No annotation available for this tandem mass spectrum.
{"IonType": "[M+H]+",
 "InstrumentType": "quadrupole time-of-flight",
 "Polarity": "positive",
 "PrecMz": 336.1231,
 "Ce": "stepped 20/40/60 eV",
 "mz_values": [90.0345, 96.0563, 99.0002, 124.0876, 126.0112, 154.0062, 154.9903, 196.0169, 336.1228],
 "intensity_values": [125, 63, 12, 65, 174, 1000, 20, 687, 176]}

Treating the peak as [M+H]+ leaves a neutral of 336.1231 - 1.0073 = 335.1158 Da.
Taking C15H18ClN5O2 from the 68 candidates at 10 ppm (+2.7 ppm error, RDBE 9).
So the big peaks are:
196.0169 C9H7ClNO2+, loss of C6H12N4
154.0062 C7H5ClNO+, loss of C8H14N4O
126.0112 C6H5ClN+, loss of C9H14N4O2
124.0876 C6H10N3+, loss of C9H9ClN2O2
96.0563 C4H6N3+, loss of C11H13ClN2O2
90.0345 C6H4N+, loss of C9H15ClN4O2
Fragment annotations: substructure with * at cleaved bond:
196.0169 *C(=O)c1ccc(NC(C)=O)c(Cl)c1
126.0112 *Nc1ccc(*)cc1Cl
124.0876 *C(C)c1ncnn1CC
96.0563 *c1ncnn1CC
The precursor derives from 3-chloro-4-acetamido-N-[1-(1-ethyl-1H-1,2,4-triazol-5-yl)ethyl]benzamide (C15H18ClN5O2), SMILES c1c(C(=O)NC(C)c2ncnn2CC)ccc(NC(C)=O)c1Cl.
